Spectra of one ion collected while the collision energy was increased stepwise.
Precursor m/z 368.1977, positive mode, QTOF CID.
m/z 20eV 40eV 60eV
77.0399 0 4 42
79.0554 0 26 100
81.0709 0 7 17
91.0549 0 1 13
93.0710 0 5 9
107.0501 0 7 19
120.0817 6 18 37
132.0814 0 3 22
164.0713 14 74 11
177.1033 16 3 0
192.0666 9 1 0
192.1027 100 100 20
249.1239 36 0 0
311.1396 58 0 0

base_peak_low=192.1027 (C11H14NO2+); base_peak_high=79.0554 (C6H7+)
{"adduct": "[M+H]+", "fragments": "311.1396 C18H19N2O3+, 249.1239 C13H17N2O3+, 192.1027 C11H14NO2+, 177.1033 C10H13N2O+, 164.0713 C9H10NO2+, 132.0814 C9H10N+, 120.0817 C8H10N+, 107.0501 C7H7O+", "formula": "C21H25N3O3", "smiles": "O=C(NCC(=O)N1CCc2ccccc21)C1CC=CCC1C(=O)NC1CC1"}
